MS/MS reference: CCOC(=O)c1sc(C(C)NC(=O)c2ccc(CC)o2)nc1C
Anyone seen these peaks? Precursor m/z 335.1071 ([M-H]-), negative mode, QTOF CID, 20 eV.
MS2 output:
	98.0074 2.6% <C4H4NS->
	123.9860 6.3% <C5H2NOS->
	170.0282 100.0% <C7H8NO2S->
	239.0506 51.0% <C10H11N2O3S->
	320.0833 5.2% <C15H16N2O4S->
	335.1072 88.1% <C16H19N2O4S->
